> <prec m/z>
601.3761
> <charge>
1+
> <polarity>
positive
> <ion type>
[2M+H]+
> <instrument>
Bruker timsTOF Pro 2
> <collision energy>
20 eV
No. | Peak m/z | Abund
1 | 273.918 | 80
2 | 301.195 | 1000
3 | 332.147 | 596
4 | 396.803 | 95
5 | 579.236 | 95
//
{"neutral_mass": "300.1838", "formula": "C18H24N2O2"}
